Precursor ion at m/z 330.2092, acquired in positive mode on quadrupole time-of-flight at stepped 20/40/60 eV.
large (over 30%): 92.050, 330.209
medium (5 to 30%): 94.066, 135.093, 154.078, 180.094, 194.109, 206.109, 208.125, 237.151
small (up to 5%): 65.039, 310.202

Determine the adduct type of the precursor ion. [M+H]+. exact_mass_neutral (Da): 329.2016. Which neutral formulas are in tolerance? C18H24FN5 (+1.1 ppm), C15H25F2N5O (-2.4 ppm), C12H29ClFN5O2 (+7.7 ppm), C20H27NO3 (+8.6 ppm); 18 CHNOPSFCl formulas within 10 ppm. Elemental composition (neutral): C18H24FN5. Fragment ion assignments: 237.151 C12H18FN4+, 208.125 C11H15FN3+, 206.109 C11H13FN3+, 194.109 C10H13FN3+, 154.078 C7H9FN3+, 135.093 C8H11N2+, 94.066 C6H8N+, 92.050 C6H6N+. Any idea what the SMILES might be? CCc1ncnc(N2CCC(CN(C)Cc3cccnc3)C2)c1F.
